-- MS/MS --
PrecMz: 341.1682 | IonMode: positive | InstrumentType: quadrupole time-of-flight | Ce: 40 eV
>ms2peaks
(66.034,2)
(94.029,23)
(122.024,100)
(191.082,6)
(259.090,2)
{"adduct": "[M+H]+", "formula": "C17H22F2N2O3", "smiles": "O=C(c1ccnc(OC2CCCCC2)c1)N1CCC(OC(F)F)C1"}
